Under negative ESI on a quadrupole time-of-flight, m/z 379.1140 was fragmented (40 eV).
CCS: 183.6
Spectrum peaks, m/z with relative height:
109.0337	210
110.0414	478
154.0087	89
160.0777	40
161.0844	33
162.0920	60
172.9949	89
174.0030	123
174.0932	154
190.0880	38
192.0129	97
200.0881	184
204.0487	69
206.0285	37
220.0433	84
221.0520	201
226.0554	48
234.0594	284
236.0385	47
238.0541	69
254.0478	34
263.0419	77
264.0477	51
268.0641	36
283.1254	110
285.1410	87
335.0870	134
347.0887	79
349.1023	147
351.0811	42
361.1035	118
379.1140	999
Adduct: [M-H]-
Neutral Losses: CH2O (formaldehyde) to 349.1023
Formula: C18H21FN2O4S
Smiles: c1(F)ccc(NS(=O)(=O)c2ccc(C)c(C(=O)N(CC)CCO)c2)cc1
